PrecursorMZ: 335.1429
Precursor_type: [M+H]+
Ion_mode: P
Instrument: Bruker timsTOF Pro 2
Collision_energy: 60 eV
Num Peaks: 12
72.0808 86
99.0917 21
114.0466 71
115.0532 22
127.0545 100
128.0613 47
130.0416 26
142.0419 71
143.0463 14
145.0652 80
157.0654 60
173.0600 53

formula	C17H22N2O3S
smiles	c12ccccc1c(S(=O)(=O)N1CCN(CC)CC1)ccc2OC
